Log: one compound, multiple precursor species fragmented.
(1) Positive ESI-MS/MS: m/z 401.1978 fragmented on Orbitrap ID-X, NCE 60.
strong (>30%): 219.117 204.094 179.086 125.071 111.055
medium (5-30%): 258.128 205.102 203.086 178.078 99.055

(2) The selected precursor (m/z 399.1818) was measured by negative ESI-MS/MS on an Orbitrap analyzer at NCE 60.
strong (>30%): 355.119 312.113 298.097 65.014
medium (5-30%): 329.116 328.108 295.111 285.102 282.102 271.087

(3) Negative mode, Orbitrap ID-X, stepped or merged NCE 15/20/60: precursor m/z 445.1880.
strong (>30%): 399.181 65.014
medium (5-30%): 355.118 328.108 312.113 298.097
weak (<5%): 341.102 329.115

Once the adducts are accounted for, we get 400.1905 from 401.1978 as [M+H]+, 400.1891 from 399.1818 as [M-H]-, 400.1898 from 445.1880 as [M+HCOO]-.
Question: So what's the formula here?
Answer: C24H24N4O2
Question: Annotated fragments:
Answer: from the [M+H]+ precursor, 219.117 C17H15+, 205.102 C16H13+, 204.094 C16H12+, 179.086 C14H11+, 99.055 C4H7N2O+
Question: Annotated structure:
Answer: Cc1[nH]nc2c1C(c1cc(CO)cc(-c3ccccc3)c1)(C(C)C)C(C#N)=C(N)O2
Question: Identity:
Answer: SHIN1
